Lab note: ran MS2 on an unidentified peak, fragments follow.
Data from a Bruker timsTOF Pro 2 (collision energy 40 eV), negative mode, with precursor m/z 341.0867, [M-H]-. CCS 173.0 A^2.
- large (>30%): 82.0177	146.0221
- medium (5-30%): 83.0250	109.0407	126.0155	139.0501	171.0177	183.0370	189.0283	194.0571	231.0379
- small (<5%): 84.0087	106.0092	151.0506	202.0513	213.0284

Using [M-H]-, the arithmetic 341.0867 + 1.0073 gives 342.0940 Da for M.
93 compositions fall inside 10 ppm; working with C14H13F3N4O3 (0.0 ppm; RDBE 9).
How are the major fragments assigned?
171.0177 C7H2F3N2-, loss of C7H10N2O3
146.0221 C6H3F3N-, loss of C8H9N3O3
126.0155 C6H2F2N-, loss of C8H10FN3O3
83.0250 C3H3N2O-, loss of C11H9F3N2O2
82.0177 C3H2N2O-, loss of C11H10F3N2O2
The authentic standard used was N-[(3S,4S)-4-(1H-pyrazol-4-yloxy)oxolan-3-yl]-5-(trifluoromethyl)pyridine-2-carboxamide, C14H13F3N4O3, SMILES c1cc(C(=O)NC2COCC2Oc2cn[nH]c2)ncc1C(F)(F)F.
